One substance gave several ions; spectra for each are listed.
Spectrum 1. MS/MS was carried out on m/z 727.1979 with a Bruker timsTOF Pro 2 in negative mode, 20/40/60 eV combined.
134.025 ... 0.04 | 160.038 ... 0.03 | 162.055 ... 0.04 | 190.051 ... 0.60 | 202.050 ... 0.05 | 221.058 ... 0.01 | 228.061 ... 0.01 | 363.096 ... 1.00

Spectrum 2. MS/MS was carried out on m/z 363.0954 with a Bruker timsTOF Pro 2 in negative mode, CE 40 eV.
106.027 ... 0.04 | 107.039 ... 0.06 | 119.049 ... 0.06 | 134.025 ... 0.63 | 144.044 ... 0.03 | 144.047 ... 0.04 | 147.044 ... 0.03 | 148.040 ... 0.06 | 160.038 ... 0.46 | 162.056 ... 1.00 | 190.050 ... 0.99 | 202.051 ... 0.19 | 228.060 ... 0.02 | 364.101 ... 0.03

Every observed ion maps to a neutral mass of 364.1026 from 727.1979 as [2M-H]-, 364.1027 from 363.0954 as [M-H]-.
formula: C18H15F3N2O3
fragments: from the [2M-H]- precursor, 363.096 C18H14F3N2O3-, 190.051 C10H8NO3-, 160.038 C7H5F3N-, 134.025 C7H4NO2-
smiles: O=C(Nc1ccc(O)cc1)C1CC(=O)N(c2cccc(C(F)(F)F)c2)C1
